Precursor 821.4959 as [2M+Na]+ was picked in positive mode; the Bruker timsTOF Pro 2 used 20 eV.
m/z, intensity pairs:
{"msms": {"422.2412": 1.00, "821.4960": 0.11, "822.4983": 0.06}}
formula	C23H33N3O3
